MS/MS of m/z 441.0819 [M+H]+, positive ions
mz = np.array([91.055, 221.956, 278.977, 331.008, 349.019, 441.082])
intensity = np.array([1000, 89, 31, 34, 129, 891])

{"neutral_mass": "440.0736", "formula": "C22H21BrN2O3", "fragments": "349.019 C15H14BrN2O3+, 331.008 C15H12BrN2O2+, 278.977 C11H8BrN2O2+, 221.956 C9H5BrNO+, 91.055 C7H7+", "diagnostic_ions": "91.055 = benzyl/tropylium", "smiles": "O=C(c1cc(=O)c2cc(Br)ccc2[nH]1)N(Cc1ccccc1)CC1CCCO1", "name": "N-benzyl-6-bromo-4-oxo-N-[(oxolan-2-yl)methyl]-1,4-dihydroquinoline-2-carboxamide", "instrument": "Bruker timsTOF Pro 2", "collision_energy": "20/40/60 eV combined", "ccs": "196.5"}
